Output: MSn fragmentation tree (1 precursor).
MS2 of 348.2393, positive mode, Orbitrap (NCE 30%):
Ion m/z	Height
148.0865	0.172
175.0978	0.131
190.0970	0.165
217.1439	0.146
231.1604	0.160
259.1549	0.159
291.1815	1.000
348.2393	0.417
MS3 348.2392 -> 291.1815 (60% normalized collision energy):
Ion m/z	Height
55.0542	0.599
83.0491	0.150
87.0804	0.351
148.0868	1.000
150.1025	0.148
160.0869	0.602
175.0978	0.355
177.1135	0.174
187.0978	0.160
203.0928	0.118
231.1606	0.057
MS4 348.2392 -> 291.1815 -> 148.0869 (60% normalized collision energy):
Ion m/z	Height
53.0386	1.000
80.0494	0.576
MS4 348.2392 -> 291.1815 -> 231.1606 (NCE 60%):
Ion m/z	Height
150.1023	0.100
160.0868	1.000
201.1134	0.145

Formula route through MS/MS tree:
C18H30N5O2+ -(C3H7N)-> C15H23N4O2+ -(C7H13NO2)-> C8H10N3+
C18H30N5O2+ -(C3H7N)-> C15H23N4O2+ -(C2H4O2)-> C13H19N4+
{"adduct": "[M+H]+", "formula": "C18H29N5O2", "smiles": "CCC(C)(OC)C(=O)N1CCc2nc(N3CCN(C)CC3)ncc2C1"}
